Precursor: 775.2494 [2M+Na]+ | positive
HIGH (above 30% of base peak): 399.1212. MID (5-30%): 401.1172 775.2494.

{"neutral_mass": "376.1302", "formula": "C18H21ClN4O3", "instrument": "Bruker timsTOF Pro 2", "collision_energy": "20 eV", "ccs": "275.5"}
